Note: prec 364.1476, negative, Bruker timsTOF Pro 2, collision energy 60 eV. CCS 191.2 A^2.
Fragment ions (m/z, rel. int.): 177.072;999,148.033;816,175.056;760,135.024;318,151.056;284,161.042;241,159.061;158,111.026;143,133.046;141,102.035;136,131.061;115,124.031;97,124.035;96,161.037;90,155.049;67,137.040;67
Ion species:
[M-H]-
What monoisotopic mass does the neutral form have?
365.1540
Which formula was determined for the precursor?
C21H19FN3O2-
Main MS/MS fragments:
177.072 C11H10FO-; 175.056 C11H8FO-; 161.042 C10H6FO-; 159.061 C11H8F-; 111.026 C6H4FO-
The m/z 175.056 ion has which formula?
C11H8FO-
How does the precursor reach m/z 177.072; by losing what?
C10H9N3O
Which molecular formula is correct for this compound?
C21H20FN3O2
What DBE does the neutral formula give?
13
What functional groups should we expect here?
amide; benzene ring; imidazole; aryl fluoride
Structure, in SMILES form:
Cn1c(CNC(=O)C2CC23CCOc2ccc(F)cc23)nc2ccccc21
